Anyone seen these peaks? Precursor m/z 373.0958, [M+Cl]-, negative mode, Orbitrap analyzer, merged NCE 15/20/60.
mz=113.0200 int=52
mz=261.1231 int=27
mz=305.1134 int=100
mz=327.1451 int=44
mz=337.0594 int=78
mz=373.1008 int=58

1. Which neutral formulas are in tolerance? C19H18N2O4 (-0.8 ppm), C16H19FN2O5 (-4.1 ppm), C10H17F3N8S (+4.4 ppm), C18H21F2O2P (+5.0 ppm), C8H21ClF2N6O4 (-5.0 ppm); 35 CHNOPSFCl formulas within 5 ppm
2. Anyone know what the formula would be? C19H18N2O4
3. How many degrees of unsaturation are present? 12
4. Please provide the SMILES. Cc1cc(NC(=O)c2ccc3c(c2)OCO3)ccc1N1CCCC1=O
